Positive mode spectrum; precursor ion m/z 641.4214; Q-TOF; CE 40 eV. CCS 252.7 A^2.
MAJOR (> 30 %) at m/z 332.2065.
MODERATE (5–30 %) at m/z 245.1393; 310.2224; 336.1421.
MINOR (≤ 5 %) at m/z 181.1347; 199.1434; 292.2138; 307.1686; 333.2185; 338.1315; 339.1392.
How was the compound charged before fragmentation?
[2M+Na]+
Which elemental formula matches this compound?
C15H27N5O2
Structural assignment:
CC(C)n1ncnc1CN1CCCC(O)(CC(=O)N(C)C)C1
